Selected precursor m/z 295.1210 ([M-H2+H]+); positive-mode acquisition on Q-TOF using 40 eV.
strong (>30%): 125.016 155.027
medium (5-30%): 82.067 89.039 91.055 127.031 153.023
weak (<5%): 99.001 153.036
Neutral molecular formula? C15H21ClN2O2. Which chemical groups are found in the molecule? amide; methoxy; secondary amine; benzene ring; pyrrolidine; aryl chloride. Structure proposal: COc1ccc(Cl)cc1CN(C)C(=O)C1(C)CCNC1.
